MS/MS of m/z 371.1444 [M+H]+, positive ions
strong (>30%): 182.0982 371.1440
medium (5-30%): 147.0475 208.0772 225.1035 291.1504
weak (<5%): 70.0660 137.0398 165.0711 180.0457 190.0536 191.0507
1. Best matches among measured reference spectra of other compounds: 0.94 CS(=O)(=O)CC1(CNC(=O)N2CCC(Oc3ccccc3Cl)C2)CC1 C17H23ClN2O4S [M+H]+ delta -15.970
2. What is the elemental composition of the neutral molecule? C17H23FN2O4S
3. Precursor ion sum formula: C17H24FN2O4S+
4. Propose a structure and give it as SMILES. CS(=O)(=O)CC1(CNC(=O)N2CCC(Oc3cccc(F)c3)C2)CC1
5. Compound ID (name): 3-(3-fluorophenoxy)-N-{[1-(methanesulfonylmethyl)cyclopropyl]methyl}pyrrolidine-1-carboxamide
6. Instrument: Bruker timsTOF Pro 2
7. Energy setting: 20 eV
8. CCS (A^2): 186.9
